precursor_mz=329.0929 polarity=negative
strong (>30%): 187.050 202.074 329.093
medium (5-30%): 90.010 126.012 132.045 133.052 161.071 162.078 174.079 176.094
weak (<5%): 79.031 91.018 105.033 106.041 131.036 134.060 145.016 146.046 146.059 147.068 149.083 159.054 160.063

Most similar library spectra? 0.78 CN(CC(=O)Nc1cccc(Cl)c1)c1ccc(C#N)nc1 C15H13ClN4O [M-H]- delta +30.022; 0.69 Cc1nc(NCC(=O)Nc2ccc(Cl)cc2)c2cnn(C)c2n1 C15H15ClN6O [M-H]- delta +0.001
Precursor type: [M-H]-
Assigned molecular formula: C15H15ClN6O
Formula, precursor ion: C15H14ClN6O-
Note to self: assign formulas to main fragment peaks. 202.074 C9H8N5O-, 176.094 C8H10N5-, 174.079 C8H8N5-, 162.078 C7H8N5-, 161.071 C9H9N2O-, 133.052 C6H5N4-, 132.045 C8H6NO-, 126.012 C6H5ClN-
Unsaturation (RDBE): 11
SMILES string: CN(CC(=O)Nc1ccc(Cl)cc1)c1ncnc2c1cnn2C
Proper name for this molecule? N-(4-chlorophenyl)-2-[methyl({1-methyl-1H-pyrazolo[3,4-d]pyrimidin-4-yl})amino]acetamide
Instrument: Bruker timsTOF Pro 2
CE: stepped 20/40/60 eV
Collision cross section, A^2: 179.2
